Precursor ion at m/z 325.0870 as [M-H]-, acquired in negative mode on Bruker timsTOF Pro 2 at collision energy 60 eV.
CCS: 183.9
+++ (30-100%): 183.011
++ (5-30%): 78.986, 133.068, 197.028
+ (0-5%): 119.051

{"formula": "C14H18N2O5S", "smiles": "O=S(C)(=O)N1CCC(NC(=O)c2ccc(C(=O)O)cc2)CC1"}
